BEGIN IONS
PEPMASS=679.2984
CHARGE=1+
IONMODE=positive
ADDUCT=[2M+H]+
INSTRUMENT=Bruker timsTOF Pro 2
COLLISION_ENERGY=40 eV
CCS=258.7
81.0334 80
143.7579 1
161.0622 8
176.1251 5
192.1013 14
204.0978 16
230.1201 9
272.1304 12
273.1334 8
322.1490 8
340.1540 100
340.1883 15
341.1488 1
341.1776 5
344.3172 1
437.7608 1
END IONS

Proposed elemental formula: C20H21NO4
MS2 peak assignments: 272.1304 C16H18NO3+; 230.1201 C14H16NO2+; 161.0622 C10H9O2+; 81.0334 C5H5O+
Which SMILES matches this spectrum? c1ccoc1CN(Cc1ccco1)C(=O)COc1ccc(CC)cc1
Compound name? 2-(4-ethylphenoxy)-N,N-bis[(furan-2-yl)methyl]acetamide
